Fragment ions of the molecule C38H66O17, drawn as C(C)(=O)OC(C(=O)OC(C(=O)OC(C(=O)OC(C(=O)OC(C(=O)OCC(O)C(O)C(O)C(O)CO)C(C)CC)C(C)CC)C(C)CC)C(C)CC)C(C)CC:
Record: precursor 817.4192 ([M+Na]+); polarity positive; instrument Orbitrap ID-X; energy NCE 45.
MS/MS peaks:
weak: 155.0676, 301.1264
medium: 197.0786, 251.1256, 365.1936, 415.1944, 529.2614, 539.2815
strong: 311.1469, 425.2149
